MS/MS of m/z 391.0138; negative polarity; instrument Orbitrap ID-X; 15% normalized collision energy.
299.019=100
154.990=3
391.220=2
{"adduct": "[M-H]-", "neutral_mass": "392.0209", "candidate_formulas": "C15H12ClF3N2O3S (+0.4 ppm), C14H12F3N2O4PS (+0.8 ppm), C13H23Cl2O3PS2 (+1.9 ppm), C19H15ClFO2PS (+2.0 ppm), C11H10F6N4OS2 (+2.7 ppm); 123 CHNOPSFCl formulas within 5 ppm", "formula": "C15H12ClF3N2O3S", "class": "Benzoic acids and derivatives", "smiles": "c1cc(S(=O)(=O)CCNC(=O)c2ccc(Cl)cc2)ncc1C(F)(F)F"}
